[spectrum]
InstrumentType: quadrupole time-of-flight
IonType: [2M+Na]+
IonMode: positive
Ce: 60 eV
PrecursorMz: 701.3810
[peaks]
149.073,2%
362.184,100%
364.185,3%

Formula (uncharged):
C20H25N3O2
Formula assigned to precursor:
C40H50N6NaO4+
Note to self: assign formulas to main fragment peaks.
362.184 C20H25N3NaO2+
Top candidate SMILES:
CN(C)c1ccc(C(=O)N2CCC(c3ccccc3)C(CO)C2)cn1
